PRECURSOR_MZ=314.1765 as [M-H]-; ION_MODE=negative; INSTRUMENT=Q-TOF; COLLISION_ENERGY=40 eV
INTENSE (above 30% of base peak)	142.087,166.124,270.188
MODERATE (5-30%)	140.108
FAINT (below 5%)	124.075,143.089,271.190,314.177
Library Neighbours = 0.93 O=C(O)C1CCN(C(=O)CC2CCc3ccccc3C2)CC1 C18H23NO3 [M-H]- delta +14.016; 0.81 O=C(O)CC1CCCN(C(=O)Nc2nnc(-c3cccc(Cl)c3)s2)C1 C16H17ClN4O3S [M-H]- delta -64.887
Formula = C19H25NO3
Smiles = CC1CN(C(=O)CC2CCc3ccccc3C2)CCC1C(=O)O
